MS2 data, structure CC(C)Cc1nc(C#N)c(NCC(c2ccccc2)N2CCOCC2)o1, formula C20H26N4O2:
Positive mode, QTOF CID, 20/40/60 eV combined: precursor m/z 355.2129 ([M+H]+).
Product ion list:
tall [over 30%]: 355.213	185.072	88.076	268.145	149.072
medium [5 to 30%]: 103.055	130.066	157.077	142.066	115.055	107.024	225.091	233.129	118.066	128.050
CCS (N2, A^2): 191.0
